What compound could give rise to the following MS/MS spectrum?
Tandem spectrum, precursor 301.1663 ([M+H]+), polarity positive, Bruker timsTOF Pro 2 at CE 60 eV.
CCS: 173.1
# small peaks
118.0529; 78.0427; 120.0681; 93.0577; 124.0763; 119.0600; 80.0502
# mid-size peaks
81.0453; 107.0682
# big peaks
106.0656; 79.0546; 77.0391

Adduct [M+H]+ -> M = 301.1663 - 1.0073 = 300.1590 Da
formula_candidates=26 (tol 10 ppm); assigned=C16H20N4O2; error=+1.3 ppm; rdbe=9
Peak-by-peak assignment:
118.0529 C7H6N2+, loss of C9H15N2O2
106.0656 C7H8N+, loss of C9H13N3O2
81.0453 C4H5N2+, loss of C12H16N2O2
77.0391 C6H5+, loss of C10H16N4O2
Fragment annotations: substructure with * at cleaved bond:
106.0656 *c1ccc(C)c(C)n1
81.0453 *C(*)c1cn[nH]c1
In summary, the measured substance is Cc1ccc(C(=O)NCC2CCOC2c2cn[nH]c2)nc1C, of composition C16H20N4O2.
